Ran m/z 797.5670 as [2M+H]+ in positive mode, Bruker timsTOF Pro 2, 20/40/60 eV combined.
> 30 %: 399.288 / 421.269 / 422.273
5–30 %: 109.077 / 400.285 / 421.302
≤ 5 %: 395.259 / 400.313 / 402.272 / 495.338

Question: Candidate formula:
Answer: C22H34N6O
Question: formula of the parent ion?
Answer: C44H69N12O2+
Question: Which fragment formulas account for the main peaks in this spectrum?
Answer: 399.288 C22H35N6O+, 109.077 C6H9N2+
Question: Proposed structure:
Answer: CCn1cc(CN2CCCN(C(=O)c3cnn(CC(C)C)c3C3CC3)CC2)cn1
